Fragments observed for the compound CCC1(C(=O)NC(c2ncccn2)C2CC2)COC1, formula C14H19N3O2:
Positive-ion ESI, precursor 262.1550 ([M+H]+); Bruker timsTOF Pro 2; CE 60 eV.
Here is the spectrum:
m/z 77.039 I 0.06, m/z 78.035 I 0.04, m/z 79.055 I 0.03, m/z 90.035 I 0.03, m/z 91.043 I 0.17, m/z 94.053 I 0.04, m/z 106.066 I 0.04, m/z 117.045 I 0.09, m/z 118.053 I 1.00, m/z 131.061 I 0.19, m/z 132.068 I 0.08, m/z 133.076 I 0.08
CCS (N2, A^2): 161.5
